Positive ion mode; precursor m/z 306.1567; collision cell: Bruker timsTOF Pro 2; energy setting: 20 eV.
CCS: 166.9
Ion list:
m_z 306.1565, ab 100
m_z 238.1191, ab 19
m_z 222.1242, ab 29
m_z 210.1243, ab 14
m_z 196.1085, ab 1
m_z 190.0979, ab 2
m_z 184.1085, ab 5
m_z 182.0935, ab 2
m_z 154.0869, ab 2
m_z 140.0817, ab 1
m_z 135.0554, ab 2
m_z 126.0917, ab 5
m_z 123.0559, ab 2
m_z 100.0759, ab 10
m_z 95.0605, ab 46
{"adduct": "[M+H]+", "formula": "C14H19N5O3", "groups": "amide; methoxy; pyrrolidine; pyrazole", "smiles": "c1ccn(C(C)C(=O)N2CC(OC)CC2c2nc(C)no2)n1"}
